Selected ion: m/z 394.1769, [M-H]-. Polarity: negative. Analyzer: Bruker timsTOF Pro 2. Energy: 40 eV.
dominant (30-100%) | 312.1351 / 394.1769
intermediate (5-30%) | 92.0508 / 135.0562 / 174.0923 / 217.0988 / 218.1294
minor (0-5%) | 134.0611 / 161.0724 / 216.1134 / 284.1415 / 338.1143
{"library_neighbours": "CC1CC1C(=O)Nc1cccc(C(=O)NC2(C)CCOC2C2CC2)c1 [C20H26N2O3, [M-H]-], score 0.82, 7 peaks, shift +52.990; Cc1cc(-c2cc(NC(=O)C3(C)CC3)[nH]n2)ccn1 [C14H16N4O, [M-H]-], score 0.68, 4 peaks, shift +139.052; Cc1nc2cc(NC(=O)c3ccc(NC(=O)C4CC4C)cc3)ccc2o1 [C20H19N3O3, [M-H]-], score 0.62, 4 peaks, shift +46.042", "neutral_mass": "395.1845", "candidate_formulas": "C22H25N3O4 (-0.8 ppm), C15H22FN9O3 (+3.1 ppm), C18H29N5OS2 (+7.1 ppm), C17H25N5O6 (+9.3 ppm); 80 CHNOPSFCl formulas within 10 ppm", "formula": "C22H25N3O4", "smiles": "c1cc(C(=O)NC2CCN(C(=O)c3ccco3)CC2)ccc1NC(=O)C1CC1C", "name": "N-[1-(furan-2-carbonyl)piperidin-4-yl]-4-(2-methylcyclopropaneamido)benzamide"}
